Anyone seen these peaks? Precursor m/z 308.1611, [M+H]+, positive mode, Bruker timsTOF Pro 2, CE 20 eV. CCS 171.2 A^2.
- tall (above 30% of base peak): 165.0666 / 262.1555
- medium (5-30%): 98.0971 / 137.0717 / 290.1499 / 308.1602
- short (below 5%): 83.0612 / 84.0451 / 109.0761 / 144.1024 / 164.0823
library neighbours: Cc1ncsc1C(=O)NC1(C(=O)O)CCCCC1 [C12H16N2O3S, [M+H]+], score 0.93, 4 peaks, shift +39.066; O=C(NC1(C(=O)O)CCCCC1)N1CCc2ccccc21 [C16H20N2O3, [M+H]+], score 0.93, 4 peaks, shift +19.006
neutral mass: 307.1532
formula: C15H21N3O4
precursor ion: C15H22N3O4+
smiles: C1CCC(NC(=O)CCc2nc(C3CC3)no2)(C(=O)O)CC1
name: 1-[3-(3-cyclopropyl-1,2,4-oxadiazol-5-yl)propanamido]cyclohexane-1-carboxylic acid
